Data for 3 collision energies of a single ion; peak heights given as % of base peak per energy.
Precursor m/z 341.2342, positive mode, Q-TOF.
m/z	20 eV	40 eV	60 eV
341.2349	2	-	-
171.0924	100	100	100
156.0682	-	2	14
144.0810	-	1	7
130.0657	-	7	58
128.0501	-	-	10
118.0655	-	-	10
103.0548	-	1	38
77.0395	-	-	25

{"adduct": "[M+H]+", "formula": "C20H28N4O", "name": "N-[(3-methyl-1-phenyl-1H-pyrazol-4-yl)methyl]-1-(oxolan-3-yl)piperidin-4-amine", "smiles": "Cc1nn(-c2ccccc2)cc1CNC1CCN(C2CCOC2)CC1"}
